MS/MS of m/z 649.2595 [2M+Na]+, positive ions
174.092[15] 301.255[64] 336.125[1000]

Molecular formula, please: C15H23NO4S. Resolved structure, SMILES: c1c(S(=O)(=O)N2CC(C)C(CO)C2)cc(C)c(OC)c1C. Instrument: Bruker timsTOF Pro 2. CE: 60 eV. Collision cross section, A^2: 258.2.
